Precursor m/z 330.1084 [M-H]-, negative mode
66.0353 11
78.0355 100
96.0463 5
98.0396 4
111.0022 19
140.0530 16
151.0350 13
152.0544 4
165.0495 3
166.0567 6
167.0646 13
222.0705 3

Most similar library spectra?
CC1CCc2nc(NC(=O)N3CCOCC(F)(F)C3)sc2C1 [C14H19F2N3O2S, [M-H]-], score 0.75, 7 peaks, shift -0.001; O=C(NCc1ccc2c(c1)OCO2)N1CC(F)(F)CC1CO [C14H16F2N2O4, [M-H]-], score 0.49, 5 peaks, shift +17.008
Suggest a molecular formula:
C14H19F2N3O2S
What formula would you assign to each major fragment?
167.0646 C8H11N2S-; 166.0567 C8H10N2S-; 152.0544 C8H10NS-; 111.0022 C4H3N2S-; 66.0353 C4H4N-
Structure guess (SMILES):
CC1(C)CCc2sc(NC(=O)N3CCOCC(F)(F)C3)nc21
Instrument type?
Bruker timsTOF Pro 2
CE:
60 eV
CCS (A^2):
180.3
